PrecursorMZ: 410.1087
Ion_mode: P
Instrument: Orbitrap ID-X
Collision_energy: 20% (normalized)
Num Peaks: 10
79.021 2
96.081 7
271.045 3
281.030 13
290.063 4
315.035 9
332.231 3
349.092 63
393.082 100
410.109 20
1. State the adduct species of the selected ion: [M+H]+
2. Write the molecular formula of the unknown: C19H18ClF2N3O3
3. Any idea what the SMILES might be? NC1CN(c2c(F)cc3c(=O)c(C(=O)O)cn(C4CC4F)c3c2Cl)CC12CC2
4. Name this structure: Sitafloxacin
